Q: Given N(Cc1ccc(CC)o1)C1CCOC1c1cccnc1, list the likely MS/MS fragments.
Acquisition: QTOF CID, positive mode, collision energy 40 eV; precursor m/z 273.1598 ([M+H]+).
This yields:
over 30%: 109.0652; 110.0609
5 to 30%: 92.0500; 93.0573; 108.0448
up to 5%: 79.0542; 80.0499; 94.0419; 117.0577; 118.0657; 120.0810; 123.0448; 133.0778; 148.0763; 150.0920; 165.1016
